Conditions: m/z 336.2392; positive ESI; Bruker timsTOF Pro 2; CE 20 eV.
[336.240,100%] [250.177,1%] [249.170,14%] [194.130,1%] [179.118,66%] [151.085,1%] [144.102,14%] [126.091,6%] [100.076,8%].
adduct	[M+H]+
neutral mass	335.2321
formula	C17H29N5O2
fragments	249.170 C13H21N4O+, 179.118 C10H15N2O+, 144.102 C7H14NO2+, 126.091 C7H12NO+, 100.076 C5H10NO+
diagnostic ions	100.076 = methylene-morpholinium
smiles	CC1CC(n2nnc3c2CN(CC(O)CN2CCOCC2)CC3)C1
